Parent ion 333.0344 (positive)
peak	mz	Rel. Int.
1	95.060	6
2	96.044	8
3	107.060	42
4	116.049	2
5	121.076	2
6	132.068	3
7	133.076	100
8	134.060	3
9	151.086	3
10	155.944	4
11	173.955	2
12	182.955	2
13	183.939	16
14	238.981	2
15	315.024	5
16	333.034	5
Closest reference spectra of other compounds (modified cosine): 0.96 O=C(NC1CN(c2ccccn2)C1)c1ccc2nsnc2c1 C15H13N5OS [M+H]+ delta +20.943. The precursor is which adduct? [M+H]+. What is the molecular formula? C14H13BrN4O. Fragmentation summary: 315.024 C14H12BrN4+, 183.939 C6H3BrNO+, 155.944 C5H3BrN+, 133.076 C8H9N2+, 107.060 C6H7N2+, 95.060 C5H7N2+. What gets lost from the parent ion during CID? H2O (water) to 315.024. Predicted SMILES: C(=O)(NC1CN(c2ccccn2)C1)c1cncc(Br)c1. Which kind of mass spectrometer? Orbitrap ID-X. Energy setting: NCE 45%.
